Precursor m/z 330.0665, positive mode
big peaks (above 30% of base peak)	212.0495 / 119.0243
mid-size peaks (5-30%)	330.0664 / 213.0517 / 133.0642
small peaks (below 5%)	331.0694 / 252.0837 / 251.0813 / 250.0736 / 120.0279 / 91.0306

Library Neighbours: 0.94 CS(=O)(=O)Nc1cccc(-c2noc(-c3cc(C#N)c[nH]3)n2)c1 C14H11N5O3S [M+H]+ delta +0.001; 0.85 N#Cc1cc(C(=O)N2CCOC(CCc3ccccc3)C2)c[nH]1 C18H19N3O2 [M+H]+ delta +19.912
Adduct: [M+H]+
Candidate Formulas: C14H11N5O3S (+2.9 ppm), C13H13ClFN3O4 (+4.1 ppm), C10H15Cl2F2N5O (-9.0 ppm), C13H16Cl2F3NO (+9.5 ppm); 81 CHNOPSFCl formulas within 10 ppm
Formula: C14H11N5O3S
Precursor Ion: C14H12N5O3S+
Fragments: 251.0813 C13H9N5O+; 212.0495 C8H10N3O2S+; 119.0243 C6H3N2O+
Name: N-{4-[5-(4-cyano-1H-pyrrol-2-yl)-1,2,4-oxadiazol-3-yl]phenyl}methanesulfonamide
Smiles: c1(NS(C)(=O)=O)ccc(-c2noc(-c3cc(C#N)c[nH]3)n2)cc1
Instrument: Bruker timsTOF Pro 2
Collision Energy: 20 eV
Ccs: 187.8
